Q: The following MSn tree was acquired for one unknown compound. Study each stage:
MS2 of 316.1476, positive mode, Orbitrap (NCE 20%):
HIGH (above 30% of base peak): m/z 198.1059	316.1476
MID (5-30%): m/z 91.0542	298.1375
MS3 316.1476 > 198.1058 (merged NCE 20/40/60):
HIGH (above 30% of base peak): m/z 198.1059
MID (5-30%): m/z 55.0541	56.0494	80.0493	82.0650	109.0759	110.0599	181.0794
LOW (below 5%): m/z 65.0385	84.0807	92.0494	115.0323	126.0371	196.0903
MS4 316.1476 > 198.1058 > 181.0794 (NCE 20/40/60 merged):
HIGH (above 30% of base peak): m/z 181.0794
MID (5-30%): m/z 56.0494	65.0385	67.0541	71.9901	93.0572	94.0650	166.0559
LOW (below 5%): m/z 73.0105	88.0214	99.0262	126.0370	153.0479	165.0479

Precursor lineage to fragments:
C17H22N3OS+ -(C8H6O)-> C9H16N3S+ -(H3N)-> C9H13N2S+
adduct	[M+H]+
formula	C17H21N3OS
smiles	CCc1nnc(C2CCN(C(=O)Cc3ccccc3)CC2)s1
